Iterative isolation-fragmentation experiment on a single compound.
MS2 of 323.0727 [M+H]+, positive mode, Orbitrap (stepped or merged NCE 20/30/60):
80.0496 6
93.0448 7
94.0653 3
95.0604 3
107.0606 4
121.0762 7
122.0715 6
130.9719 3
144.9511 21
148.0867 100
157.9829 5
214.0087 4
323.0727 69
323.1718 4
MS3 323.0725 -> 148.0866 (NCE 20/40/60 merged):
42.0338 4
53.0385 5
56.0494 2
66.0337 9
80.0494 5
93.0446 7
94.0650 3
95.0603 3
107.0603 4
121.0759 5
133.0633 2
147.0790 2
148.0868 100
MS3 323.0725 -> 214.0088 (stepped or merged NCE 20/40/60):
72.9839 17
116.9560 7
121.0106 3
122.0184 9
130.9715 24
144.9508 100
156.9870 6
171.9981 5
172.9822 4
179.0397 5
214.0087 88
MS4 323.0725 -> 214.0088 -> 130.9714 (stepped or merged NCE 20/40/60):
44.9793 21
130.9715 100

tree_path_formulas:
C14H16ClN4OS+ -(C6H6ClNOS)-> C8H10N3+
C14H16ClN4OS+ -(C5H7N3)-> C9H9ClNOS+
Q: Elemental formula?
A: C14H15ClN4OS
Q: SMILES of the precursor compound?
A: Cc1ccc(N2CC(N(C)C(=O)c3ccc(Cl)s3)C2)nn1
